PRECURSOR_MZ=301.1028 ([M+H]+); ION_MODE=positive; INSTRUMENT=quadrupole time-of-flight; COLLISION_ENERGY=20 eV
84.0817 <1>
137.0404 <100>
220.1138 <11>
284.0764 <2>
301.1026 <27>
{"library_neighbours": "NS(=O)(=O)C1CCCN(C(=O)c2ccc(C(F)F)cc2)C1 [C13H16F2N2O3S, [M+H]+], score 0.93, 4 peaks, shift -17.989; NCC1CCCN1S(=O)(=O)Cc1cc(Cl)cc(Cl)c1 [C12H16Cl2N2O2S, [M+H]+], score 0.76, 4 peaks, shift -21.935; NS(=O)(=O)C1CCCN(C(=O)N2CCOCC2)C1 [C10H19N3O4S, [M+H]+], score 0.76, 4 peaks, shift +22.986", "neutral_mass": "300.0944", "candidate_formulas": "C13H20N2O2S2 (-3.7 ppm), C13H17FN2O3S (+3.8 ppm), C16H13F5 (+5.9 ppm), C12H25ClO2S2 (-9.8 ppm); 51 CHNOPSFCl formulas within 10 ppm", "formula": "C13H17FN2O3S", "smiles": "Cc1cccc(C(=O)N2CCCC(S(N)(=O)=O)C2)c1F"}
